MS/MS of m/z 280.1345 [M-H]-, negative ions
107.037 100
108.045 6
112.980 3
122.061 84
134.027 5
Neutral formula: C18H19NO2. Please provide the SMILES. COc1cccc(NC(=O)C2CCCc3ccccc32)c1. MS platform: Bruker timsTOF Pro 2. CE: 40 eV. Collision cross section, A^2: 173.1.
